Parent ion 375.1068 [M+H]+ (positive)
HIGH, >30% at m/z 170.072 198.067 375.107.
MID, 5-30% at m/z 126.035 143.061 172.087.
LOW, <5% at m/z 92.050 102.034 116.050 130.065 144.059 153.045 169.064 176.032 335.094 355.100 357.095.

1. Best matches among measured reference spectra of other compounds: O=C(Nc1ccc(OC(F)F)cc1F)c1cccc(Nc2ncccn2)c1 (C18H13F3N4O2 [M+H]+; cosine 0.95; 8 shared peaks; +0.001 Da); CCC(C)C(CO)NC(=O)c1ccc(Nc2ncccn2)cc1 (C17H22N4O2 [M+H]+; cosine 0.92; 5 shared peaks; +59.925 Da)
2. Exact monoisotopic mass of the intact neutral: 374.0991
3. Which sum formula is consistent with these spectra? C18H13F3N4O2
4. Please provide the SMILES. O=C(Nc1ccc(OC(F)F)c(F)c1)c1cccc(Nc2ncccn2)c1
5. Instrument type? Bruker timsTOF Pro 2
6. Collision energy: 20/40/60 eV combined
7. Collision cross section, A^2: 190.3
